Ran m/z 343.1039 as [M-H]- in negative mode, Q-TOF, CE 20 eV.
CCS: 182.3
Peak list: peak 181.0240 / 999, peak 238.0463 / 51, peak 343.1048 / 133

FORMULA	C17H17FN4OS
PRECURSOR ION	C17H16FN4OS-
SMILES	Cc1c(F)ccc2sc(NC(=O)N(C)CCc3ccccn3)nc12
